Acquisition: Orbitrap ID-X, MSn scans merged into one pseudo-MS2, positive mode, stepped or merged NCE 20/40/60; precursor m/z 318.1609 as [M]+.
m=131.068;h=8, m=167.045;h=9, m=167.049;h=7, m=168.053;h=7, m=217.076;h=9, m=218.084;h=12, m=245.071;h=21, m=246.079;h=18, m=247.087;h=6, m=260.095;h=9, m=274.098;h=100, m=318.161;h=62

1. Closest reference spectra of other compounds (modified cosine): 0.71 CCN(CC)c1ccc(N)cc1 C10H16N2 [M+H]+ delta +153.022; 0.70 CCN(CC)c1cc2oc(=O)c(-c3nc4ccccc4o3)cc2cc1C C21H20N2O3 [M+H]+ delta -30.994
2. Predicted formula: C20H20N3O+
3. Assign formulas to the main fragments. 274.098 C17H12N3O+; 260.095 C17H12N2O+; 246.079 C16H10N2O+; 245.071 C16H9N2O+
4. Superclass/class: Benzoxazines / Phenoxazines
5. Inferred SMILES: CC[N+](CC)=c1ccc2nc3c(cc(N)c4ccccc43)oc-2c1
6. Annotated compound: nile blue(1+)
